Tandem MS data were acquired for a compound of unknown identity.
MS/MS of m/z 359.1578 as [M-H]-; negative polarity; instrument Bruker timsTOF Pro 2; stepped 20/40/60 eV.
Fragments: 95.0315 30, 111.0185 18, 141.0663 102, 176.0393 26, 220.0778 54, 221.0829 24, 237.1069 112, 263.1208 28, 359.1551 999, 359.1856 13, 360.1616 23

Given [M-H]-, one obtains M = 359.1578 + 1.0073 = 360.1651 Da.
formula_candidates=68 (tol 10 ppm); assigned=C20H22F2N2O2; error=+0.4 ppm; rdbe=10
Subformula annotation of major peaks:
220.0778 C12H11FNO2-, loss of C8H10FN
141.0663 C6H9N2O2-, loss of C14H12F2
Answer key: N-[2-(4-fluorophenyl)ethyl]-2-[(4-fluorophenyl)formamido]-3-methylbutanamide (C20H22F2N2O2); SMILES CC(C)C(NC(=O)c1ccc(F)cc1)C(=O)NCCc1ccc(F)cc1
